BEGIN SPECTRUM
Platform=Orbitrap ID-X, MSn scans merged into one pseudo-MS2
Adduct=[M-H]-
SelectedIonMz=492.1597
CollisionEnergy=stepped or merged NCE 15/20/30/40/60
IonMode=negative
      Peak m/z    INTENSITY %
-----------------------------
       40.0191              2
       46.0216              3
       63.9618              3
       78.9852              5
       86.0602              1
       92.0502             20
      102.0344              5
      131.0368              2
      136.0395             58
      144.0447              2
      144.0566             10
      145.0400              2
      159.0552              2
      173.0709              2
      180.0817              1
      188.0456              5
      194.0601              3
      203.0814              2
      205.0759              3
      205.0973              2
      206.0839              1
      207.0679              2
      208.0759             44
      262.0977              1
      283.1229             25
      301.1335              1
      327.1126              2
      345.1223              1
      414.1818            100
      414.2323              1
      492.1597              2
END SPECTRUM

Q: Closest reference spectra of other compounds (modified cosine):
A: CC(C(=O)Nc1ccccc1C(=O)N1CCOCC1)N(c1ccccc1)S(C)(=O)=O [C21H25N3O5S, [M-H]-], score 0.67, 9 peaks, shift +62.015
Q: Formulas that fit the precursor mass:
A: C26H27N3O5S (-0.3 ppm), C14H28FN5O13 (+0.4 ppm), C21H28ClN7O3S (+1.4 ppm), C13H32ClN9O5S2 (+2.7 ppm), C19H24F5N7OS (-2.7 ppm); 158 CHNOPSFCl formulas within 5 ppm
Q: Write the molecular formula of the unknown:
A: C26H27N3O5S
Q: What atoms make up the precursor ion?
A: C26H26N3O5S-
Q: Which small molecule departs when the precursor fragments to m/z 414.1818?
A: CH2O2S
Q: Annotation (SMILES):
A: C(=O)(c1ccccc1NC(=O)c1ccccc1N(Cc1ccccc1)S(C)(=O)=O)N1CCOCC1
